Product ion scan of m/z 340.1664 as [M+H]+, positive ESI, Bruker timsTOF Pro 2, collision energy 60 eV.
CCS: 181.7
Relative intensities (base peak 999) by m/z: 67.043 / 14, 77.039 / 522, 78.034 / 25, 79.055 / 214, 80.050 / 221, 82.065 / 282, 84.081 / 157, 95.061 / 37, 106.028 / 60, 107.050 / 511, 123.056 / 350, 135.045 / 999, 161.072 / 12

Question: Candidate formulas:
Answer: C19H21N3O3 (+2.5 ppm), C16H25ClF3NO (+4.3 ppm), C12H26FN5OS2 (+8.4 ppm), C17H20F3N3O (+9.7 ppm); 44 CHNOPSFCl formulas within 10 ppm
Question: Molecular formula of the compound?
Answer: C19H21N3O3
Question: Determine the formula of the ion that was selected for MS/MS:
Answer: C19H22N3O3+
Question: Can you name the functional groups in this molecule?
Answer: amide; phenol; benzene ring; pyridine; piperidine
Question: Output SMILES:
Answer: Cc1ccc(C(=O)N2CCC(NC(=O)c3ccncc3)CC2)c(O)c1
Question: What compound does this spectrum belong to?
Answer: N-[1-(2-hydroxy-4-methylbenzoyl)piperidin-4-yl]pyridine-4-carboxamide
